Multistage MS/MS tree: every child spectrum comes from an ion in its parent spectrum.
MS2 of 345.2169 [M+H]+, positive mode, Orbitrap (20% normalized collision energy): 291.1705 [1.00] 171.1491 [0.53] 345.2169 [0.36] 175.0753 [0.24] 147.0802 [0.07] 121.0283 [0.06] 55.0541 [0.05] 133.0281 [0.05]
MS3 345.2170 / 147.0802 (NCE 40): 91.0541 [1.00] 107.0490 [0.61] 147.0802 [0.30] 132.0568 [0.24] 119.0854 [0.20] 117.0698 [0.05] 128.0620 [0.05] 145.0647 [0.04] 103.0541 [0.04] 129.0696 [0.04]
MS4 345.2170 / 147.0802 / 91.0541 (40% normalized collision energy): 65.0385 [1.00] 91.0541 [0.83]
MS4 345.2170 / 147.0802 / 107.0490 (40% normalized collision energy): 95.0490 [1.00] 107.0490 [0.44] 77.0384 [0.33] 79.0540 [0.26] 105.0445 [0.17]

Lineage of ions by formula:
C20H29N2O3+, minus C10H18N2O2 gives C10H11O+, minus C3H4O gives C7H7+
C20H29N2O3+, minus C10H18N2O2 gives C10H11O+, minus C3H4 gives C7H7O+
{"formula": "C20H28N2O3", "smiles": "O=C(c1ccccc1OCC1CC1)N1CCN(C2CCOCC2)CC1"}
